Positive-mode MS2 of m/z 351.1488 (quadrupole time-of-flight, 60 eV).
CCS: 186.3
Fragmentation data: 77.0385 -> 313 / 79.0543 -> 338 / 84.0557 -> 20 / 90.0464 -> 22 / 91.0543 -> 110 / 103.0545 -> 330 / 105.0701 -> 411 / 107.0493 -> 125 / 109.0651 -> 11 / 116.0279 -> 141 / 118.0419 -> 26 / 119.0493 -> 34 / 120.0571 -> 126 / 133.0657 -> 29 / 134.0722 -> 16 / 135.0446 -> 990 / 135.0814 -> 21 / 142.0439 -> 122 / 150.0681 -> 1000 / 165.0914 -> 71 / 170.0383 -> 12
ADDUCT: [M+H]+
FORMULA: C16H22N4O3S
SMILES: COc1ccc(OC)c(C(C)NC(=O)C(C)Sc2nncn2C)c1
NAME: N-[1-(2,5-dimethoxyphenyl)ethyl]-2-[(4-methyl-4H-1,2,4-triazol-3-yl)sulfanyl]propanamide
